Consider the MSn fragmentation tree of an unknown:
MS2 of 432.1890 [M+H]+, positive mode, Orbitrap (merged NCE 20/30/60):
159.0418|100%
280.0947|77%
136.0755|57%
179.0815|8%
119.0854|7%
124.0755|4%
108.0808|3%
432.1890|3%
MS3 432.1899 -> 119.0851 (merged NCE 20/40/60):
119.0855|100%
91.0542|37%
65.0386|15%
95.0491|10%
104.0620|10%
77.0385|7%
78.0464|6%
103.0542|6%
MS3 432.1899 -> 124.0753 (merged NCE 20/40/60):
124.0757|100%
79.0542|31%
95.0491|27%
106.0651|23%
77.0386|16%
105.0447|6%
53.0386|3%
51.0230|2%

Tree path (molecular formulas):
C23H25F3N3O2+ -(C16H15F3N2O)-> C7H10NO+
FORMULA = C23H24F3N3O2
SMILES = FC(F)(F)c1ccc(Cn2cc(C)c(C(=O)NCc3c(C)cc(C)[nH]c3=O)c2C)cc1
NAME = DM-01
